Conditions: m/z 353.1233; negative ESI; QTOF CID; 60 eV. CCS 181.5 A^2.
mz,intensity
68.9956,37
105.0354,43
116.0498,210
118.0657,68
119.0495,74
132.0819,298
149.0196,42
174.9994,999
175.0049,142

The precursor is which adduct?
[M-H]-
Provide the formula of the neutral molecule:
C16H17F3N4O2
Which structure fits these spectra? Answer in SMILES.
N1(C(=O)Nc2cn(C)nc2C(F)(F)F)CCOC(c2ccccc2)C1
